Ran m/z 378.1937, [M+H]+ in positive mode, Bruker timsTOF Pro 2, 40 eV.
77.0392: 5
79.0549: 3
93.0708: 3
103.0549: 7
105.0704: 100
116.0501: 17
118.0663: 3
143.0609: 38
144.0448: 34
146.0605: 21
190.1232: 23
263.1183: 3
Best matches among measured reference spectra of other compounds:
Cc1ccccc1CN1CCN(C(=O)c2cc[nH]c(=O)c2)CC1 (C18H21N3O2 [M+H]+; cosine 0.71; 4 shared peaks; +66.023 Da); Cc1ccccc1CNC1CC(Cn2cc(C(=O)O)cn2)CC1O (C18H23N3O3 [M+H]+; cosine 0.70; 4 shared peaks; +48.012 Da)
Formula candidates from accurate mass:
C21H23N5O2 (+3.3 ppm), C14H28FN7S2 (+8.6 ppm), C15H25F6N3O (-10.0 ppm); 58 CHNOPSFCl formulas within 10 ppm
Molecular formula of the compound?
C21H23N5O2
Signature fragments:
77.0392 = phenyl
In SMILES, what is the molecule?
O=C(NCc1ccccc1CN1CCOCC1)c1ccccc1-n1ccnn1
